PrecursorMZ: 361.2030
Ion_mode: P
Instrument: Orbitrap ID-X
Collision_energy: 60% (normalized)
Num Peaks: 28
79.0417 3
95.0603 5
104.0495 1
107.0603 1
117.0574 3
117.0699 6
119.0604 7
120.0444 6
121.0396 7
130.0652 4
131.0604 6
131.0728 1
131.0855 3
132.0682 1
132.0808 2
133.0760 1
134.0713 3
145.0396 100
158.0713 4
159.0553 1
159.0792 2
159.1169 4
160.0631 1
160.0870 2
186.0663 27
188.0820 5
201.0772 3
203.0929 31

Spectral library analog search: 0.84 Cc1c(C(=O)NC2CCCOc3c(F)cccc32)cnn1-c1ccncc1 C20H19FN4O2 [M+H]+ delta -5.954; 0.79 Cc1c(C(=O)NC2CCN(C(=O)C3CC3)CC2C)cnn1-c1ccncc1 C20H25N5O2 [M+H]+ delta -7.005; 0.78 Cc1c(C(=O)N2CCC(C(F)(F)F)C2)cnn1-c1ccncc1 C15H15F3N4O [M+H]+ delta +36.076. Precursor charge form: [M+H]+. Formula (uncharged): C22H24N4O. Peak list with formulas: 203.0929 C10H11N4O+, 188.0820 C10H10N3O+, 186.0663 C10H8N3O+, 159.1169 C12H15+, 158.0713 C9H8N3+, 130.0652 C9H8N+, 117.0699 C9H9+, 79.0417 C5H5N+. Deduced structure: Cc1c(C(=O)NC(C)c2ccc3c(c2)CCCC3)cnn1-c1ccncc1.
